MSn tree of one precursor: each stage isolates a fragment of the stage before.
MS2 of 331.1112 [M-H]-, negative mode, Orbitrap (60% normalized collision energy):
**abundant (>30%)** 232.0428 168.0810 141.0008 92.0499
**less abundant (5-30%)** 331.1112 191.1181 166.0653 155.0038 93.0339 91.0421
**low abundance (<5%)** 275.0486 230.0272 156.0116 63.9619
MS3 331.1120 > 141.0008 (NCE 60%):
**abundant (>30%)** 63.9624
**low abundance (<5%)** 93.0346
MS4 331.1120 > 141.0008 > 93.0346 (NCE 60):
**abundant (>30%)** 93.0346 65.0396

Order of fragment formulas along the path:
C17H19N2O3S- -(C11H14N2O)-> C6H5O2S- -(OS)-> C6H5O-
Question: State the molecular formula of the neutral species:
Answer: C17H20N2O3S
Question: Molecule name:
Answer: N-(sec-butyl)-2-[(phenylsulfonyl)amino]benzamide
Question: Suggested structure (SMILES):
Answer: CCC(C)NC(=O)c1ccccc1NS(=O)(=O)c1ccccc1
